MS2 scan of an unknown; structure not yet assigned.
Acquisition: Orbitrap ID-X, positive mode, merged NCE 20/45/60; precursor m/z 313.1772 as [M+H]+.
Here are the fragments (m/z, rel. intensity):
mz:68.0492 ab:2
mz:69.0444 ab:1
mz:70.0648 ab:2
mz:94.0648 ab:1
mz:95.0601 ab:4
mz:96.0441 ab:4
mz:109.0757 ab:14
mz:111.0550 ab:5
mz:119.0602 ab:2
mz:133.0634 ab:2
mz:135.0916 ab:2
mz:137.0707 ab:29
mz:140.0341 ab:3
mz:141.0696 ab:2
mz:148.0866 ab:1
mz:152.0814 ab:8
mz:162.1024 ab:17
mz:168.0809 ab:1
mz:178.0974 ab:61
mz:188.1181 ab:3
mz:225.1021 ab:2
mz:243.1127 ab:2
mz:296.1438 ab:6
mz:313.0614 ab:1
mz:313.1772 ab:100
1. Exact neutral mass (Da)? 312.1699
2. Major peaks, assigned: 178.0974 C9H12N3O+; 162.1024 C9H12N3+; 137.0707 C7H9N2O+
3. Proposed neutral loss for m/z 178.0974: C7H9N3
4. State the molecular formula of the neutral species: C16H20N6O
5. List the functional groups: methoxy, aniline nitrogen, piperazine, pyrimidine
6. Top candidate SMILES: O(C)c1cc(N2CCN(c3ccnc(C4CC4)n3)CC2)ncn1
7. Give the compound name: 2-Cyclopropyl-4-[4-(6-methoxypyrimidin-4-yl)piperazin-1-yl]pyrimidine
